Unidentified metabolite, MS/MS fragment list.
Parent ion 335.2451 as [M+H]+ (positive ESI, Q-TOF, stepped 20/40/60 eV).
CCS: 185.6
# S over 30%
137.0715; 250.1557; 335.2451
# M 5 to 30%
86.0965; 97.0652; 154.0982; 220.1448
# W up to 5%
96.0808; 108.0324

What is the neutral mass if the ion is [M+H]+? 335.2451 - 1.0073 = 334.2378 Da.
Formula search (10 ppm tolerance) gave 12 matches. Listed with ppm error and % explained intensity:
C18H30N4O2 +2.8 ppm, 100%
C13H31ClN8 +5.4 ppm, 93%
C13H28F2N8 -8.0 ppm, 78%
The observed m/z 154.0982 matches C7H12N3O+, which is contained in C18H30N4O2 and absent from C13H31ClN8.
C18H30N4O2 explains the most fragment signal, so it is taken as the formula (+2.8 ppm, 6 rings plus double bonds).
The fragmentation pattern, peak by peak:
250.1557 C13H20N3O2+, loss of piperidine (C5H11N)
220.1448 C12H18N3O+, loss of C6H13NO
154.0982 C7H12N3O+, loss of C11H19NO
137.0715 C7H9N2O+, loss of C11H22N2O
108.0324 C5H4N2O+, loss of C13H27N2O
97.0652 C6H9O+, loss of C12H22N4O
86.0965 C5H12N+, loss of C13H19N3O2
The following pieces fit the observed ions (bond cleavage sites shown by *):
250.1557 *C1(CNC(=O)c2cc(CCC)n[nH]2)CCOCC1
154.0982 *NC(=O)c1cc(CCC)n[nH]1
137.0715 *C(=O)c1cc(CCC)n[nH]1
108.0324 *Cc1cc(C(*)=O)[nH]n1
The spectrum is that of N-{[4-(piperidin-1-yl)oxan-4-yl]methyl}-3-propyl-1H-pyrazole-5-carboxamide, C18H30N4O2, SMILES N1(C2(CNC(=O)c3cc(CCC)n[nH]3)CCOCC2)CCCCC1.
